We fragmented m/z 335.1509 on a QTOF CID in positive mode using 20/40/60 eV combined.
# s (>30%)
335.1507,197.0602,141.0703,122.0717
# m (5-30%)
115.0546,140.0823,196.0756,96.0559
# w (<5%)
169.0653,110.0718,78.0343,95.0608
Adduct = [M+H]+
Formula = C19H18N4O2
Smiles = c1cc(C(=O)NC2CCc3ncnn3C2)ccc1Oc1ccccc1
Name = 4-phenoxy-N-{5H,6H,7H,8H-[1,2,4]triazolo[1,5-a]pyridin-6-yl}benzamide
